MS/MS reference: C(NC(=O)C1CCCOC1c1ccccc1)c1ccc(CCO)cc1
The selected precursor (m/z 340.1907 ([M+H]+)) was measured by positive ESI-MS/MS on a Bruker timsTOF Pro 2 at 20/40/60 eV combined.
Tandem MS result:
m/z (Th): 77.0397, 79.0555, 91.0552, 103.0552, 105.0707, 115.0552, 117.0707, 128.0625, 129.0707, 130.0785, 135.0811, 143.0863, 145.0657, 145.1021, 163.1126, 189.0919, 240.1399, 261.1648, 279.1748, 340.1924
abundance: 5, 7, 28, 6, 85, 10, 64, 2, 3, 4, 100, 2, 3, 80, 6, 3, 3, 5, 3, 7
ann: C6H5+, C6H7+, C7H7+, C8H7+, C8H9+, C9H7+, C9H9+, C10H8+, C10H9+, C10H10+, C9H11O+, C11H11+, C10H9O+, C11H13+, C11H15O+, C12H13O2+, C16H18NO+, -, -, C21H26NO3+
CCS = 188.7
